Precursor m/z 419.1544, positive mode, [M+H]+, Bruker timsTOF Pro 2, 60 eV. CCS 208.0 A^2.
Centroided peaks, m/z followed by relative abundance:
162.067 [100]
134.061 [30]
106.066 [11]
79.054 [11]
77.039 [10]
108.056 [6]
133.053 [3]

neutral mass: 418.1463
formula: C23H22N4O2S
rdbe: 15
smiles: Cc1ccc(Sc2ccc(NC(=O)Cc3c(C)[nH]c4ccnn4c3=O)cc2)c(C)c1
